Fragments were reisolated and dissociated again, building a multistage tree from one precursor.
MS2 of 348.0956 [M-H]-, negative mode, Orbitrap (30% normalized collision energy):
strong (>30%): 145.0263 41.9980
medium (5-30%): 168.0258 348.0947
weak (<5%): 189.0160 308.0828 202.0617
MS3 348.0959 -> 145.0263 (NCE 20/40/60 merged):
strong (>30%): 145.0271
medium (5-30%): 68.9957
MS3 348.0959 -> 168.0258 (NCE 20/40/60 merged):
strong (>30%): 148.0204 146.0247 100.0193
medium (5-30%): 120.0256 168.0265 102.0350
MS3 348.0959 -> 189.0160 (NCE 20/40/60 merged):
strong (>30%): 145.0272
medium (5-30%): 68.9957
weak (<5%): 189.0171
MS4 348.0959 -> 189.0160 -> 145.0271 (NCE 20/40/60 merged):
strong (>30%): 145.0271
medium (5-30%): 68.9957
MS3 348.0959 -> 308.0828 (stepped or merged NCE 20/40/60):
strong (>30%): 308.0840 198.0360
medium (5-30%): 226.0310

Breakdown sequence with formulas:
C17H13F3N3O2- -(C10H9N3O2)-> C7H4F3-
C17H13F3N3O2- -(F2H2)-> C17H11FN3O2-
1. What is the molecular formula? C17H14F3N3O2
2. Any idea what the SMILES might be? Cn1nccc1-c1ccc(CNC(=O)c2ccccc2C(F)(F)F)o1
